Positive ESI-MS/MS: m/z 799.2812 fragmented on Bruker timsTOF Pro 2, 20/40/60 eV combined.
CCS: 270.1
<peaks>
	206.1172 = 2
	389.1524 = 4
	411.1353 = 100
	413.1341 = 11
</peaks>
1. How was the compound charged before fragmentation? [2M+Na]+
2. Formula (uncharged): C20H24N2O4S
3. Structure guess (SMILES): CC(c1ccc(S(N)(=O)=O)cc1)N(C)C(=O)COc1ccc2c(c1)CCC2
4. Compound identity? 2-(2,3-dihydro-1H-inden-5-yloxy)-N-methyl-N-[1-(4-sulfamoylphenyl)ethyl]acetamide
